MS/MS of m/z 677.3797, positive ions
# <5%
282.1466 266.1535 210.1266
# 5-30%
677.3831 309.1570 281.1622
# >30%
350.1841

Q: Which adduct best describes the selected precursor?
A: [2M+Na]+
Q: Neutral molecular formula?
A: C19H25N3O2
Q: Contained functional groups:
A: urea, benzene ring
Q: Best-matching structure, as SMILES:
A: Cc1noc(C)c1NC(=O)N1CCCC(C)(c2ccccc2)CC1
Q: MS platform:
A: Bruker timsTOF Pro 2
Q: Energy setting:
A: 20/40/60 eV combined
Q: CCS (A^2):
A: 250.8
